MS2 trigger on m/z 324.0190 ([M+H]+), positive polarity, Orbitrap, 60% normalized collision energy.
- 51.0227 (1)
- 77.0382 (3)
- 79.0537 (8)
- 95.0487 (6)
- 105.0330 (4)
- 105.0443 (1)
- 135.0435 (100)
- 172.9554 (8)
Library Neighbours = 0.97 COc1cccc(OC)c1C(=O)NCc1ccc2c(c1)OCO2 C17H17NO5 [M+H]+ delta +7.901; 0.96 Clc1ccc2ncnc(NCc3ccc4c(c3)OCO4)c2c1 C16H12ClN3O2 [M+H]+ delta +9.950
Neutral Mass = 323.0116
Candidate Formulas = C15H11Cl2NO3 (+0.4 ppm), C9H8F2N3O6P (-0.5 ppm), C11H6FN5O4S (-2.3 ppm); 39 CHNOPSFCl formulas within 5 ppm
Formula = C15H11Cl2NO3
Precursor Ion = C15H12Cl2NO3+
Fragments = 172.9554 C7H3Cl2O+; 135.0435 C8H7O2+; 79.0537 C6H7+
Diagnostic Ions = 135.0435 = methylenedioxybenzyl or methoxybenzoyl; 105.0330 = benzoyl; 77.0382 = phenyl
Groups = amide, benzene ring, aryl chloride
Smiles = O=C(NCc1ccc2c(c1)OCO2)c1c(Cl)cccc1Cl
Name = Alda-1
